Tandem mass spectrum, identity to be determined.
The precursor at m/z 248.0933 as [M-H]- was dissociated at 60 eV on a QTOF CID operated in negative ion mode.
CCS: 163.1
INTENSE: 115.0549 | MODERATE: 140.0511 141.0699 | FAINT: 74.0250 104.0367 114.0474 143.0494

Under [M-H]-, neutral M equals 248.0933 + 1.0073 = 249.1006 Da.
Taking C13H15NO4 from the 10 candidates at 10 ppm (+1.9 ppm error, RDBE 7).
Candidate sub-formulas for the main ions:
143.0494 C10H7O-, loss of C3H7NO3
140.0511 C10H6N-, loss of C3H8O4
115.0549 C9H7-, loss of C4H7NO4
74.0250 C2H4NO2-, loss of C11H10O2; glycinate
Annotation: O=C(NC(CO)C(=O)O)C1Cc2ccccc2C1, C13H15NO4
